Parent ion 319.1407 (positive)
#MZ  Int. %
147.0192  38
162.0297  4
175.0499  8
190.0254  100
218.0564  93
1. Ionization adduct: [M+H]+
2. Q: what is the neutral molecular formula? C15H18N4O4
3. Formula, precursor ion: C15H19N4O4+
4. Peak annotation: 218.0564 C10H8N3O3+, 190.0254 C8H4N3O3+, 147.0192 C7H3N2O2+
5. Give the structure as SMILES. CCn1c(=O)[nH]c(=O)c2cc(C(=O)NCC3CCOC3)cnc21
6. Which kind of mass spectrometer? Bruker timsTOF Pro 2
7. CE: 40 eV
8. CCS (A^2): 179.5
